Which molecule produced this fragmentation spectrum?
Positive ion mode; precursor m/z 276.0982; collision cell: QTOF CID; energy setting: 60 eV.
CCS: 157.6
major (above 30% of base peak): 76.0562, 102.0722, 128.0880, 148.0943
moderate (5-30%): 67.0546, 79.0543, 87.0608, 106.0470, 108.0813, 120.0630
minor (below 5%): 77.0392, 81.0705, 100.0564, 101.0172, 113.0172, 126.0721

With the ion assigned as [M+H]+, the free molecule has mass 276.0982 - 1.0073 = 275.0909.
10 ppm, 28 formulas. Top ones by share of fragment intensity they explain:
C11H15F2N3OS +1.9 ppm, 100%
C16H12F3N -4.6 ppm, 98%
C13H16ClF2NO +7.5 ppm, 100%
C11H10FN7O -7.9 ppm, 98%
C12H16F2NO2P +8.2 ppm, 100%
C11H15F2N3OS and C13H16ClF2NO explain the fragments about equally well. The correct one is C11H15F2N3OS (+1.9 ppm, RDBE 5).
Fragments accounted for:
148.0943 C7H12F2N+, loss of C4H4N2OS
128.0880 C7H11FN+, loss of C4H5FN2OS
120.0630 C5H8F2N+, loss of C6H8N2OS
102.0722 C5H9FN+, loss of C6H7FN2OS
87.0608 C5H8F+, loss of C6H8FN3OS
79.0543 C6H7+, loss of C5H9F2N3OS
67.0546 C5H7+, loss of C6H9F2N3OS
Fragment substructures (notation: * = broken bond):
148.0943 *CN1CCC(F)(F)C(C)C1
120.0630 *C1CN(*)CCC1(F)F
The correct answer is 2-(4,4-difluoro-3-methylpiperidin-1-yl)-N-(1,3-thiazol-2-yl)acetamide, C11H15F2N3OS, SMILES CC1CN(CC(=O)Nc2nccs2)CCC1(F)F.
